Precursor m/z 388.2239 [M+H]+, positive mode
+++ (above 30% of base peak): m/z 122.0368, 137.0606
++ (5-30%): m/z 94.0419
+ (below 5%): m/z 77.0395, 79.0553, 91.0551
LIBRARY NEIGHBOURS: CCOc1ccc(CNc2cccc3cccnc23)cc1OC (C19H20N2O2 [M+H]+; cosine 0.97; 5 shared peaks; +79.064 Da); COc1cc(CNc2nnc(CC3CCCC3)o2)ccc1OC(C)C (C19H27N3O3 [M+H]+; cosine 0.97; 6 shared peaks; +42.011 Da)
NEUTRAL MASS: 387.2158
CANDIDATE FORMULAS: C21H29N3O4 (+2.1 ppm), C15H30N7O3P (+4.8 ppm), C21H29F4NO (-4.9 ppm), C14H34FN5O2S2 (+7.3 ppm), C19H28F3N3O2 (+8.4 ppm); 55 CHNOPSFCl formulas within 10 ppm
FORMULA: C21H29N3O4
FRAGMENTS: 137.0606 C8H9O2+
SMILES: CCOc1ccc(CN2CCC(OC)(c3nc(C4CC4)no3)CC2)cc1OC
INSTRUMENT: Bruker timsTOF Pro 2
COLLISION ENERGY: 60 eV
CCS: 204.5
